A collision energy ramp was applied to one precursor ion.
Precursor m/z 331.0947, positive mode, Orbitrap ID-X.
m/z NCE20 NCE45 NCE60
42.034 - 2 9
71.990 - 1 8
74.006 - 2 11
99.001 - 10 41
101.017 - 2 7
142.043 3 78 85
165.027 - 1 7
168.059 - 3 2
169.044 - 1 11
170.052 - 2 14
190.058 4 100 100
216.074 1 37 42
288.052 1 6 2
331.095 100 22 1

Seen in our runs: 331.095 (C12H14F3N6S+) tops the low-energy scan, 190.058 (C7H7F3N3+) tops the high-energy scan.
Q: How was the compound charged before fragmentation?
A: [M+H]+
Q: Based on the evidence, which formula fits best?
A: C12H13F3N6S
Q: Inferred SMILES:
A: Cc1nnc(N2CCN(c3nccc(C(F)(F)F)n3)CC2)s1
